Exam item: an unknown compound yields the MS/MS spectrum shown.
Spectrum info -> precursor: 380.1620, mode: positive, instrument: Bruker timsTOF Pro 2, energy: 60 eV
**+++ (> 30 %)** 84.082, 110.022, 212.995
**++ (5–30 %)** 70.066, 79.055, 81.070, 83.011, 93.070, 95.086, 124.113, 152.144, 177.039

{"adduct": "[M+H]+", "formula": "C16H24F3N3O2S", "groups": "sulfonamide, piperidine, pyrazole, trifluoromethyl", "smiles": "O=S(=O)(c1cnn(CC(F)(F)F)c1)N1CCCC(C2CCCCC2)C1"}
